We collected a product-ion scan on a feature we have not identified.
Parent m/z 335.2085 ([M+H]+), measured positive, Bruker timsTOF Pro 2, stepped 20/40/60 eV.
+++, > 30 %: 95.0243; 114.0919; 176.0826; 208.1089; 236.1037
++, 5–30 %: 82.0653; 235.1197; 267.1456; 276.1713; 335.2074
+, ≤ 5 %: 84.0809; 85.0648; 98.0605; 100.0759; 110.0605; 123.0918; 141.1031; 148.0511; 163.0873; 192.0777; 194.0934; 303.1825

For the [M+H]+ case the neutral comes to 335.2085 - 1.0073 = 334.2012 Da.
Got 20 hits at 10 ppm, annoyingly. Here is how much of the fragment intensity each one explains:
C10H26N10OS +0.1 ppm, 90%
C17H26N4O3 +2.2 ppm, 100%
C15H25F3N4O +9.5 ppm, 90%
Scoring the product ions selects C17H26N4O3 (mass error +2.2 ppm, RDBE 7).
Main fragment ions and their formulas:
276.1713 C15H22N3O2+, loss of C2H5NO
267.1456 C12H19N4O3+, loss of C5H8
236.1037 C11H14N3O3+, loss of C6H13N
235.1197 C11H15N4O2+, loss of C6H12O
208.1089 C10H14N3O2+, loss of C7H13NO
176.0826 C9H10N3O+, loss of C8H17NO2
114.0919 C6H12NO+, loss of C11H15N3O2
95.0243 C4H3N2O+, loss of C13H24N2O2
82.0653 C5H8N+, loss of C12H19N3O3
Bond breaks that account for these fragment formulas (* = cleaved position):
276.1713 *C1(COC)CCCN1C(=O)c1ccnn1C1CCCC1
267.1456 *n1nccc1C(=O)N1CCCC1(COC)C(=O)NC
236.1037 *C(=O)C1(COC)CCCN1C(=O)c1ccnn1*
235.1197 *CC1(C(=O)NC)CCCN1C(=O)c1ccnn1*
The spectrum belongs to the C17H26N4O3 compound CNC(=O)C1(COC)CCCN1C(=O)c1ccnn1C1CCCC1.
